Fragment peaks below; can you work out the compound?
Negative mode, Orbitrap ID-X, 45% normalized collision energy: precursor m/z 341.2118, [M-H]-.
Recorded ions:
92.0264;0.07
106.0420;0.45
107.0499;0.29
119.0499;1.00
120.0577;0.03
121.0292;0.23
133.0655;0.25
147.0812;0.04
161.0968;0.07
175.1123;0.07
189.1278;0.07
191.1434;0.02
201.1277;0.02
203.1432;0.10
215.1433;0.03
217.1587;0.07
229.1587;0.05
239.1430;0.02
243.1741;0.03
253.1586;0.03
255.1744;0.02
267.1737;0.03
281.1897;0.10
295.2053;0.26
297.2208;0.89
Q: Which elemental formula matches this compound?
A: C22H30O3
Q: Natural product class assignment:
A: Polyketides > Aromatic polyketides
Q: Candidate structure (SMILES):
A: C=CCC=CCC=CCCCCCCCc1cccc(O)c1C(=O)O
Q: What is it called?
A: 2-Hydroxy-6-pentadeca-8,11,14-trienylbenzoic acid
Q: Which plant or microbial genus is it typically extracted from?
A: Anacardium
